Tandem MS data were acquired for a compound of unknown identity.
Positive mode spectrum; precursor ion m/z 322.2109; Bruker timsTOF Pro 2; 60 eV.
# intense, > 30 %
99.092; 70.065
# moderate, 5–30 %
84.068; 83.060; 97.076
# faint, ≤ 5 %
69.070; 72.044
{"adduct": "[M+H]+", "formula": "C15H26F3N3O", "smiles": "CC1CCC(N2CCN(CC(=O)NCC(F)(F)F)CC2)CC1"}
